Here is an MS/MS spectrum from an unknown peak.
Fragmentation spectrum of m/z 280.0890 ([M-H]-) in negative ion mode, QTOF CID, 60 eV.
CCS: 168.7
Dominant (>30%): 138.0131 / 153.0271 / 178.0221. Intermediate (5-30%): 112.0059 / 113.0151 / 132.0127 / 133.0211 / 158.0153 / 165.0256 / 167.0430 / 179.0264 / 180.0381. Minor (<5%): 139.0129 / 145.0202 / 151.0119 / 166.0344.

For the [M-H]- case the neutral comes to 280.0890 + 1.0073 = 281.0963 Da.
Candidate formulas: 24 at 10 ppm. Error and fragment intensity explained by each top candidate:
C9H20N3O3PS -0.1 ppm, 87%
C13H13F2N3O2 -4.6 ppm, 96%
C11H15N5O2S +5.8 ppm, 94%
C14H17FNO2P -6.5 ppm, 94%
Best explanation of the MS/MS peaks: C13H13F2N3O2 (-4.6 ppm, RDBE 8).
Fragments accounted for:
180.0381 C8H4F2N3-, loss of C5H8O2
178.0221 C8H2F2N3-, loss of C5H10O2
167.0430 C8H5F2N2-, loss of C5H7NO2
165.0256 C8H3F2N2-, loss of C5H9NO2
158.0153 C8HFN3-, loss of C5H11FO2
Identity: 3-{[(6,7-difluoroquinazolin-4-yl)amino]methyl}oxolan-3-ol, C13H13F2N3O2, structure OC1(CNc2ncnc3cc(F)c(F)cc23)CCOC1.
